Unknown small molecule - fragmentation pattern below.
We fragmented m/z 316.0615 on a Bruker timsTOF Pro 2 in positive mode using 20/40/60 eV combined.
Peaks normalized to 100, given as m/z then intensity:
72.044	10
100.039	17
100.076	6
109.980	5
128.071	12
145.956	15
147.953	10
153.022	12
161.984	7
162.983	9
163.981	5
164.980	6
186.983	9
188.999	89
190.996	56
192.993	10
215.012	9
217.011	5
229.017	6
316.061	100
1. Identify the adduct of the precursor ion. [M+H]+
2. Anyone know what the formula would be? C13H15Cl2N3O2
3. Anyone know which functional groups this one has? lactone, tertiary amine, aniline nitrogen, pyridine, piperazine, aryl chloride
4. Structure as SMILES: O=C1OCCC1N1CCN(c2ncc(Cl)cc2Cl)CC1
